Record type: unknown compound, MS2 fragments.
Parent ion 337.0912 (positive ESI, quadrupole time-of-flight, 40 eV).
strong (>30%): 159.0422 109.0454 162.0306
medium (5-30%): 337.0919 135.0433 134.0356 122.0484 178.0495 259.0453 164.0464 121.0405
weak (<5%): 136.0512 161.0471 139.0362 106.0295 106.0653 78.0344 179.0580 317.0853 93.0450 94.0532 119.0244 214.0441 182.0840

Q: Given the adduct [M+H]+, what is the neutral mass? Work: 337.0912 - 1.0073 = 336.0839 Da.
Mass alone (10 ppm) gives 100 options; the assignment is C15H11F3N4O2, error +1.5 ppm, RDBE 11.
Breaking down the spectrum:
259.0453 C9H6F3N4O2+, loss of benzene (C6H6)
164.0464 C7H6N3O2+, loss of C8H6F3N
162.0306 C7H4N3O2+, loss of C8H8F3N
159.0422 C8H6F3+, loss of C7H6N4O2
Portions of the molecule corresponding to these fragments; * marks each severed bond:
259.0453 *C(NC(=O)c1ccc2n[nH]c(=O)n2c1)C(F)(F)F
164.0464 *C(=O)c1ccc2n[nH]c(=O)n2c1
162.0306 *C(=O)c1ccc2n[nH]c(=O)n2c1
159.0422 *C(c1ccccc1)C(F)(F)F
Answer: C15H11F3N4O2, O=C(NC(c1ccccc1)C(F)(F)F)c1ccc2n[nH]c(=O)n2c1
